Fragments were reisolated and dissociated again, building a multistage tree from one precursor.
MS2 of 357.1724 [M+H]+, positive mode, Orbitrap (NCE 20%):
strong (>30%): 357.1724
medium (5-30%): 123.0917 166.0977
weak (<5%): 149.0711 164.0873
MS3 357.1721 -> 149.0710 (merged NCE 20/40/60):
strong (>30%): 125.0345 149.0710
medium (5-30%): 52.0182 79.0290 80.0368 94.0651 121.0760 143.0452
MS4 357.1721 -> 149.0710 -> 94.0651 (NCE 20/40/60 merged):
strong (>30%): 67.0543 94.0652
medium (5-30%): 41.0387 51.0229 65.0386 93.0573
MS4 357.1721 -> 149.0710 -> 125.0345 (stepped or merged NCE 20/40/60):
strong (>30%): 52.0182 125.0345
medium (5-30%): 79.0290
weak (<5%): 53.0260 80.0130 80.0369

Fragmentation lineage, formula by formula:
C19H22FN4O2+ -(C11H13FN2O)-> C8H9N2O+ -(C2HNO)-> C6H8N+
1. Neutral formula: C19H21FN4O2
2. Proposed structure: O=C(NC1CCCN(c2ccccc2F)C1=O)c1cnc2n1CCCC2
